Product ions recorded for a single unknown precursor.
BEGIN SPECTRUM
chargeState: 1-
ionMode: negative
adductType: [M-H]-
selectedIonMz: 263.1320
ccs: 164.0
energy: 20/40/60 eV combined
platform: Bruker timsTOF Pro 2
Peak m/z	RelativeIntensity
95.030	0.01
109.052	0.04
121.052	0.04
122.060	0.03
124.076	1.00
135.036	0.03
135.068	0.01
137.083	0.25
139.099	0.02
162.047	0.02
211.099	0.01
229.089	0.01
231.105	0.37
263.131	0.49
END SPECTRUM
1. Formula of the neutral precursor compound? C13H17FN4O
2. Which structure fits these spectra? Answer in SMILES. COc1ccc(F)cc1CNc1nnc(C(C)C)[nH]1
